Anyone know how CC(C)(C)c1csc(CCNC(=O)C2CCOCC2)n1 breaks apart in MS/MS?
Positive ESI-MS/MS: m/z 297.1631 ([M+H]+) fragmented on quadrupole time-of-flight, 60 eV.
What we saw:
(170.0813, 5)
(168.0850, 62) C9H14NS+
(156.0846, 7) C8H14NS+
(154.0500, 5)
(153.0611, 90) C8H11NS+
(152.0535, 100) C8H10NS+
(141.0611, 4) C7H11NS+
(140.0523, 4) C7H10NS+
(138.0376, 27) C7H8NS+
(125.0301, 5) C6H7NS+
(112.0219, 12) C5H6NS+
(99.0266, 3)
Collision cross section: 172.9
